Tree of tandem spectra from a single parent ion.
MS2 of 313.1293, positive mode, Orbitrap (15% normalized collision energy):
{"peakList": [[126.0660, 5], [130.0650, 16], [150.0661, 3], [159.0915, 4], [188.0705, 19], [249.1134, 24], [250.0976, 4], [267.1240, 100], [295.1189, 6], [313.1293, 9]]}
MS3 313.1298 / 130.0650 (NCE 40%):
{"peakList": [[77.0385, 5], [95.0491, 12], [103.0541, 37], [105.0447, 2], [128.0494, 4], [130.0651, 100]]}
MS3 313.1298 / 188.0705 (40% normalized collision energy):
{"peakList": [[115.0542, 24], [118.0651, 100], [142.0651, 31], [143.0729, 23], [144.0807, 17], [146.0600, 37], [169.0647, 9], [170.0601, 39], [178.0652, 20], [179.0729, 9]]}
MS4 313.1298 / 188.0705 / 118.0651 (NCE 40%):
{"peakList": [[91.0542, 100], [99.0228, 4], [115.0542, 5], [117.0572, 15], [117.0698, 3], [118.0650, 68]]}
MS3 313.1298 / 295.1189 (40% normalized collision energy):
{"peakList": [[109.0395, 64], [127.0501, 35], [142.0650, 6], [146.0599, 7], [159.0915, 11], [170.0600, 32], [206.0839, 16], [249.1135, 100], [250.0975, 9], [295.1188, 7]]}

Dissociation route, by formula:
C16H17N4O3+, minus C7H9N3O3 gives C9H8N+
C16H17N4O3+, minus C5H7N3O gives C11H10NO2+, minus C3H2O2 gives C8H8N+
C16H17N4O3+, minus H2O gives C16H15N4O2+
Ion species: [M+H]+. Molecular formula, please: C16H16N4O3. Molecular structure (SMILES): Cc1cc(C(=O)NC(Cc2c[nH]c3ccccc23)C(=O)O)n[nH]1.
